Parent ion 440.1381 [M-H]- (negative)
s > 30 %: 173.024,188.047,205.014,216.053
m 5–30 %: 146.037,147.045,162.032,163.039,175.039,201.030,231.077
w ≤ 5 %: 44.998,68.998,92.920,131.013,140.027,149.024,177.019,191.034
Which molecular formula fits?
C23H24ClN3O4
Formula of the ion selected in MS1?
C23H23ClN3O4-
Annotated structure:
COc1ccc(-c2ccc(=O)n(CCCC(=O)Nc3cccc(Cl)c3C)n2)cc1OC
Which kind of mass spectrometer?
Orbitrap ID-X
Collision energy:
60% (normalized)
